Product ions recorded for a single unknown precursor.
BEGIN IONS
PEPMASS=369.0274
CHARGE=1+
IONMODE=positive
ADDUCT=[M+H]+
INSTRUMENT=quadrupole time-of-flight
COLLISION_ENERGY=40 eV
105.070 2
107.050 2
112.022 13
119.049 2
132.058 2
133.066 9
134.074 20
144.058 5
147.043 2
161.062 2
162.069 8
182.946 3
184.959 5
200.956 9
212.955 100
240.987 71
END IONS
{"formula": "C15H17BrN2O2S", "smiles": "Cc1ncsc1CNCc1cc(Br)c2c(c1)OCCCO2"}
